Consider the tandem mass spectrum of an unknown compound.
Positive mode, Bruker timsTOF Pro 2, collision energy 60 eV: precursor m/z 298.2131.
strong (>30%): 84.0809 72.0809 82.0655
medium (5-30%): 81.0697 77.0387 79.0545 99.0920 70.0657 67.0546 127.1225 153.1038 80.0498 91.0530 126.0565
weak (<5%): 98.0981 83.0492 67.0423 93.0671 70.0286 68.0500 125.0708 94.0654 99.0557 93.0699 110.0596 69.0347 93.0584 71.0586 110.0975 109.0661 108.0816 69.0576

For [M+H]+ the neutral molecule weighs 298.2131 - 1.0073 = 297.2058.
At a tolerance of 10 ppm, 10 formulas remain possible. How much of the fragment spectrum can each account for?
C8H27N9OS -0.3 ppm, 51%
C15H27N3O3 +2.0 ppm, 95%
C9H28N7O2P +5.4 ppm, 54%
C13H24FN7 -6.4 ppm, 92%
C8H24FN9O2 +7.1 ppm, 52%
The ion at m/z 126.0565 discriminates the candidates: C15H27N3O3 gives C6H8NO2+, while C13H24FN7 offers no subformula.
C15H27N3O3 explains the most fragment signal, so it is taken as the formula (+2.0 ppm, 4 rings plus double bonds).
Fragment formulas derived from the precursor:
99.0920 C5H11N2+, loss of C10H17NO3
84.0809 C5H10N+, loss of C10H18N2O3; tetrahydropyridinium (piperidine type)
82.0655 C5H8N+, loss of C10H20N2O3
81.0697 C6H9+, loss of C9H19N3O3
79.0545 C6H7+, loss of C9H21N3O3
77.0387 C6H5+, loss of C9H23N3O3
72.0809 C4H10N+, loss of C11H18N2O3
With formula C15H27N3O3, the structure that explains the spectrum is N1(C(=O)NCCC2(O)CCOCC2)CCN2CCC1CC2.
